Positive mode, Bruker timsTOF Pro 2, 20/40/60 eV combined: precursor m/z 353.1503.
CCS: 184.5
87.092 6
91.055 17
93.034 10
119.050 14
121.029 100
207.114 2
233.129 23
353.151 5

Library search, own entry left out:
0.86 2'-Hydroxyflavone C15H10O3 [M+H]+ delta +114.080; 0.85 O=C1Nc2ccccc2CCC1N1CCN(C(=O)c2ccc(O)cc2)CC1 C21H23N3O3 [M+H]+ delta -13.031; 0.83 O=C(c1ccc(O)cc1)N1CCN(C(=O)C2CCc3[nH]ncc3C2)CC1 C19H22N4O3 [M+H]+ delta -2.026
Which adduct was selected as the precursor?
[M+H]+
Possible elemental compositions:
C20H20N2O4 (+2.0 ppm), C18H25O5P (-2.7 ppm), C17H30ClFS2 (-8.9 ppm); 72 CHNOPSFCl formulas within 10 ppm
Formula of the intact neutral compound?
C20H20N2O4
Predicted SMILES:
O=C(c1ccc(O)cc1)N1CCN(C(=O)C2COc3ccccc32)CC1
